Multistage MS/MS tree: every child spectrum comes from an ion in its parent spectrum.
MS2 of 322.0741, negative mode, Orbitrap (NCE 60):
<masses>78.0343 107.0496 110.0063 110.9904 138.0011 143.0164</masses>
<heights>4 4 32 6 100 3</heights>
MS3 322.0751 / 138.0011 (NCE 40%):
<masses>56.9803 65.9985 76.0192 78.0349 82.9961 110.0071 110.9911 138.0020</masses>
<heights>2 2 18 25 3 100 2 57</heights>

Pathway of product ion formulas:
C15H16NO5S-, minus C9H12O4 gives C6H4NOS-
Which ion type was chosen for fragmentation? [M-H]-. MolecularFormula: C15H17NO5S. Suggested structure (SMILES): COC(=O)c1cc(C)sc1NC(=O)C1CC=CCC1C(=O)O.
